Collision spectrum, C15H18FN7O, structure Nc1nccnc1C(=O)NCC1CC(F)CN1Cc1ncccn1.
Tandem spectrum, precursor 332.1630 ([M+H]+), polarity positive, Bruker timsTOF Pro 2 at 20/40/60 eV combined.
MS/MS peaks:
Big peaks (30-100%) at m/z 194.1091 [C10H13FN3+]	332.1637 [C15H19FN7O+].
Mid-size peaks (5-30%) at m/z 80.0497 [C5H6N+]	94.0402 [C4H4N3+]	94.0526	94.0653 [C6H8N+]	107.0607 [C6H7N2+]	122.0351 [C5H4N3O+]	157.0762 [C10H9N2+]	174.1030 [C10H12N3+].
Small peaks (0-5%) at m/z 93.0450 [C5H5N2+]	95.0601 [C5H7N2+]	101.0636 [C5H8FN+]	172.0878	312.1572 [C15H18N7O+].
Ion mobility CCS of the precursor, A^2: 172.5
